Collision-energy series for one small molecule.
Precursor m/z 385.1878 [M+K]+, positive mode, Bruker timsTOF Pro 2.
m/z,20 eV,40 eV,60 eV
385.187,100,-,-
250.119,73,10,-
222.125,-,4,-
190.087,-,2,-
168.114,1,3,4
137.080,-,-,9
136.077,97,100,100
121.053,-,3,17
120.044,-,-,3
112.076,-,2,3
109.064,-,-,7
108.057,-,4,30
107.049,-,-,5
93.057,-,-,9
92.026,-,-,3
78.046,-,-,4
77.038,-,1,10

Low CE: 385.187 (C20H30KN2O3+) most intense. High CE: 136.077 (C8H10NO+) most intense.
Fragment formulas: 136.077 C8H10NO+, 121.053 C7H7NO+, 108.057 C7H8O+
Give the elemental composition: C20H30N2O3
Putative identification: (3S)-1-[1-(adamantane-1-carbonyl)pyrrolidine-2-carbonyl]pyrrolidin-3-ol
In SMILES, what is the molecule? O=C(C1CCCN1C(=O)C12CC3CC(CC(C3)C1)C2)N1CCC(O)C1
